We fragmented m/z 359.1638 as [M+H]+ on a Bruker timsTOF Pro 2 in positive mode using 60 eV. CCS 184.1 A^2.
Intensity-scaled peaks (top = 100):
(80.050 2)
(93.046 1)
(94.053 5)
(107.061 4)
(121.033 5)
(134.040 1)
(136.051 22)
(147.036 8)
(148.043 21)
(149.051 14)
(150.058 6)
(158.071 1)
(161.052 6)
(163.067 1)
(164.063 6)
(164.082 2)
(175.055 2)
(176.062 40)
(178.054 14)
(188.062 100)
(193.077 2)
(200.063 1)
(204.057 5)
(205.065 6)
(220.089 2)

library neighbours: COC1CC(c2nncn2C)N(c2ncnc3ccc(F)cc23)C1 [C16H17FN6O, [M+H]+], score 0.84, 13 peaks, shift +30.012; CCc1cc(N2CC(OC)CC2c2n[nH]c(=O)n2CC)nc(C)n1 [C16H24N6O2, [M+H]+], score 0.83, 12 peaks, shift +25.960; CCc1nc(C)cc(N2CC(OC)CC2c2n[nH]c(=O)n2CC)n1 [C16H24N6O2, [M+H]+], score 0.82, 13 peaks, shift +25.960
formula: C17H19FN6O2
fragments: 188.062 C10H7FN3+, 176.062 C9H7FN3+, 148.043 C8H5FN2+
rdbe: 11
smiles: CCn1c(C2CC(OC)CN2c2ncnc3ccc(F)cc23)n[nH]c1=O
